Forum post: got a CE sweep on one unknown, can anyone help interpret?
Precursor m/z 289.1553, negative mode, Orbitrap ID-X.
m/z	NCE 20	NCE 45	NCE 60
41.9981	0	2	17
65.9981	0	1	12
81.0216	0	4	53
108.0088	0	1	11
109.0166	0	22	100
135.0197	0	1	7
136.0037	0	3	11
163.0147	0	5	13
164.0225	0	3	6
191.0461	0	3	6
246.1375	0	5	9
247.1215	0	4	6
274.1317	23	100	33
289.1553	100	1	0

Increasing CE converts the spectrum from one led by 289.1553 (C16H21N2O3-) to one led by 109.0166 (C5H3NO2-).
ADDUCT	[M-H]-
FORMULA	C16H22N2O3
SMILES	COc1c[nH]c(C(=O)NC2CC2C2CCCCC2)cc1=O
